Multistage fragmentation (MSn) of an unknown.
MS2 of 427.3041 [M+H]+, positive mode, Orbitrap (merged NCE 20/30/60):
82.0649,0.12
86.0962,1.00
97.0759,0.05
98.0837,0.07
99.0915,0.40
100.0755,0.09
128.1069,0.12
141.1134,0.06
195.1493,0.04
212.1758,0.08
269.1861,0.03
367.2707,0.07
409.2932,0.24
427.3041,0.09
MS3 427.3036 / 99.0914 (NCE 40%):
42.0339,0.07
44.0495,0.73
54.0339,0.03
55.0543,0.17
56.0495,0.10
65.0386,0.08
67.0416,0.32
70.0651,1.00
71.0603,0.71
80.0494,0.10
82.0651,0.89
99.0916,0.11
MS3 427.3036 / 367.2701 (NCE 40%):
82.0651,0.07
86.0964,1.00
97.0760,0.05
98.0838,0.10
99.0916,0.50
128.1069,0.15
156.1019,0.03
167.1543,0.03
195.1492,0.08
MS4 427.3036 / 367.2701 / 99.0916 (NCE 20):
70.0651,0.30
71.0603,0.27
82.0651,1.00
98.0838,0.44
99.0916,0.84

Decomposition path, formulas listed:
C20H39N6O4+, minus C15H28N4O4 gives C5H11N2+
C20H39N6O4+, minus CH4N2O gives C19H35N4O3+, minus C14H24N2O3 gives C5H11N2+
FORMULA	C20H38N6O4
SMILES	CC(=O)NC(CC(C)C)C(=O)NC(CC(C)C)C(=O)NC(C=O)CCCN=C(N)N
NAME	Leupeptin
